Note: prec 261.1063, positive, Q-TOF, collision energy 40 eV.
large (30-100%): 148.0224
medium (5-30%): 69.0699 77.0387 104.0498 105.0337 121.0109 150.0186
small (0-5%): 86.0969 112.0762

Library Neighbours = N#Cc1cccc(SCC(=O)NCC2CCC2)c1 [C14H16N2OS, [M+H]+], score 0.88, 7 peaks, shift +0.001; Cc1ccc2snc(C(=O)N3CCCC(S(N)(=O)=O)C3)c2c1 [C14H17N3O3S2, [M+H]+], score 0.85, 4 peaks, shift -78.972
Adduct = [M+H]+
Neutral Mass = 260.0983
Formula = C14H16N2OS
Fragments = 148.0224 C8H6NS+, 121.0109 C7H5S+, 104.0498 C7H6N+, 77.0387 C6H5+, 69.0699 C5H9+
Groups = amide; nitrile; thioether; benzene ring
Name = 2-[(2-cyanophenyl)sulfanyl]-N-(cyclobutylmethyl)acetamide
Smiles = N#Cc1ccccc1SCC(=O)NCC1CCC1
